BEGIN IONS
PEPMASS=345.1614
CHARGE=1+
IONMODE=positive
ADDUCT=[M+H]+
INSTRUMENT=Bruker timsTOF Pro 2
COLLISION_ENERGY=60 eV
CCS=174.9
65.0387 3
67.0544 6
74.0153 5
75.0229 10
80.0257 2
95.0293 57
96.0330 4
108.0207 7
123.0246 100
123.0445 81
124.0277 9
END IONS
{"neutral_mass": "344.1536", "precursor_ion": "C19H22FN2O3+", "formula": "C19H21FN2O3", "rdbe": "10", "groups": "amide, benzene ring, furan, aryl fluoride", "smiles": "CCc1ccc(C(=O)N2CCCN(C(=O)c3ccccc3F)CC2)o1"}
